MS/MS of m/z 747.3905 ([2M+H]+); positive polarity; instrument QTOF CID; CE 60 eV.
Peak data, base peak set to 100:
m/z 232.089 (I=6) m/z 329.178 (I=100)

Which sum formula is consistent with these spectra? C19H24FN5O2. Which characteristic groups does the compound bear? amide, benzene ring, aryl fluoride. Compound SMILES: CCCc1nc(C(=O)NC2(C(N)=O)CCCCC2)nn1-c1ccccc1F.
